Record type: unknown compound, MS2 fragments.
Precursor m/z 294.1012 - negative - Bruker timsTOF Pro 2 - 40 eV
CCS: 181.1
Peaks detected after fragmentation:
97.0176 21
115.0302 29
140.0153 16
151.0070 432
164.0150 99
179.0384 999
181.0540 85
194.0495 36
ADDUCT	[M-H]-
FORMULA	C14H18ClN3O2
SMILES	CC(=O)N(C)CC(=O)Nc1cc(Cl)ccc1NC1CC1
